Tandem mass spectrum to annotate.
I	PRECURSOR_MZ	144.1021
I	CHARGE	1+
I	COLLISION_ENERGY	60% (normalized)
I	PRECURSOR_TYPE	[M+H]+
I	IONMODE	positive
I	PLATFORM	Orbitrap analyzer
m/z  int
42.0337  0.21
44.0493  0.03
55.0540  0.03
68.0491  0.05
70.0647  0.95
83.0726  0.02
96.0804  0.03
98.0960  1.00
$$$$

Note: [M+H]+ assumed; M = 144.1021 - 1.0073 = 143.0948 Da.
We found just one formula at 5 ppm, C7H13NO2, with +1.4 ppm error and RDBE 2.
Proposed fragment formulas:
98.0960 C6H12N+, loss of formic acid (or H2O + CO) (CH2O2)
96.0804 C6H10N+, loss of CH4O2
70.0647 C4H8N+, loss of C3H6O2 (methyl acetate or propionic acid)
68.0491 C4H6N+, loss of C3H8O2
55.0540 C4H7+, loss of C3H7NO2
42.0337 C2H4N+, loss of C5H10O2
Biosynthetic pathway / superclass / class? Alkaloids / Ornithine alkaloids / Pyrrolidine alkaloids
Organisms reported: Erythrochiton brasiliensis
Answer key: 1-Methylpiperidine-2-carboxylic acid (C7H13NO2); SMILES CN1CCCCC1C(=O)O
